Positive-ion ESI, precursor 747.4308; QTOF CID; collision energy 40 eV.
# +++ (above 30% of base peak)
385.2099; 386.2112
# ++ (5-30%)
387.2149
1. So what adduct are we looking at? [2M+Na]+
2. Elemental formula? C20H30N2O4
